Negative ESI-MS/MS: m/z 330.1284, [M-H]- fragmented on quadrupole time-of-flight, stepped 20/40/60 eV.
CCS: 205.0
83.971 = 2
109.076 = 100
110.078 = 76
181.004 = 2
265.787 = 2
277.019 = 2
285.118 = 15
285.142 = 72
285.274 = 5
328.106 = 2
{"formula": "C17H21N3O2S", "smiles": "Cc1csc(C(NC(=O)NC(C)c2cccc(O)c2)C2CC2)n1"}
